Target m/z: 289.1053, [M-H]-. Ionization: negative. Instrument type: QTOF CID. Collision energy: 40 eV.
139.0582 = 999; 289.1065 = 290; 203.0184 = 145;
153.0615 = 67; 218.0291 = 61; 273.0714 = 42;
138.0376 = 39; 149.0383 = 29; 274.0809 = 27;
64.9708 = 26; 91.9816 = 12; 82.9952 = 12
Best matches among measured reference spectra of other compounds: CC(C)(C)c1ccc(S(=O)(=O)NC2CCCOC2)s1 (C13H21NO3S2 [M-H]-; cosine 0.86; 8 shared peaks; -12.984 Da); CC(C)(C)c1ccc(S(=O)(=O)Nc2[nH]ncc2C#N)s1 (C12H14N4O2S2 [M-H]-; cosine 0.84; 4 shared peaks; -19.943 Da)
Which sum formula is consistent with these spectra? C12H22N2O2S2
Which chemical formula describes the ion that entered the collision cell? C12H21N2O2S2-
Q: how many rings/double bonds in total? 3
Structure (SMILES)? CC(C)(N)CNS(=O)(=O)c1ccc(C(C)(C)C)s1
